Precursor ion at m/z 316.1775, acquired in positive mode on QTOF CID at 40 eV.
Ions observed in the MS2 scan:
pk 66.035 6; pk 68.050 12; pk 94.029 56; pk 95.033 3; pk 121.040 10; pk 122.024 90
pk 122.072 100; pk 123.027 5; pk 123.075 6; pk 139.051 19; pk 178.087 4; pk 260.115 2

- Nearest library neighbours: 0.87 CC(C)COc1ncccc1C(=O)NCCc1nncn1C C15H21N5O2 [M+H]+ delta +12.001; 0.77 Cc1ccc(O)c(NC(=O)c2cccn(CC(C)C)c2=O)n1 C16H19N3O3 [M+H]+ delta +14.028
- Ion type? [M+H]+
- Calculate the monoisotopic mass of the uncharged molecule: 315.1695
- Chemical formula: C16H21N5O2
- Fragment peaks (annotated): 178.087 C10H12NO2+, 139.051 C6H7N2O2+, 122.072 C6H8N3+, 122.024 C6H4NO2+, 121.040 C6H5N2O+, 94.029 C5H4NO+, 68.050 C4H6N+, 66.035 C4H4N+
- Give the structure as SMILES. CCC(C)Oc1cc(C(=O)NCc2nc(C3CC3)n[nH]2)ccn1
